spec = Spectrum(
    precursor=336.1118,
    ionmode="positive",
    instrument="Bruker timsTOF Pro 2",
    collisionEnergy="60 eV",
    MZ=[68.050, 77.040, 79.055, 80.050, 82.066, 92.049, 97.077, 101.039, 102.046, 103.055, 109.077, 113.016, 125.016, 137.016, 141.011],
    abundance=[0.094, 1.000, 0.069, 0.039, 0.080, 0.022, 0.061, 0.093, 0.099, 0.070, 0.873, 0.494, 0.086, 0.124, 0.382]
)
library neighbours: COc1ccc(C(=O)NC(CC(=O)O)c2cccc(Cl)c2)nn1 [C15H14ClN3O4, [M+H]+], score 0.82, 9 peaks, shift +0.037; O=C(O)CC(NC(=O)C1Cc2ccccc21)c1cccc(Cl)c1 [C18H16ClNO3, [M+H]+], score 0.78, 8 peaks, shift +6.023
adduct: [M+H]+
candidate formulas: C15H10FN9 (+0.6 ppm), C16H18ClN3O3 (+2.5 ppm), C15H23Cl2NO3 (-2.9 ppm), C12H24Cl2FNO4 (-6.3 ppm); 74 CHNOPSFCl formulas within 10 ppm
formula: C16H18ClN3O3
diagnostic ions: 125.016 = chlorobenzyl; 77.040 = phenyl
smiles: Cc1cc(C)n(CC(=O)NC(CC(=O)O)c2ccccc2Cl)n1
name: 3-(2-chlorophenyl)-3-[2-(3,5-dimethyl-1H-pyrazol-1-yl)acetamido]propanoic acid
